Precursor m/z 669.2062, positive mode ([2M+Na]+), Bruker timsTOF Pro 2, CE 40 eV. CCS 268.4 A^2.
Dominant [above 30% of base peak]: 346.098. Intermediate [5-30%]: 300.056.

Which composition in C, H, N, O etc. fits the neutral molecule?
C15H15F2N3O3
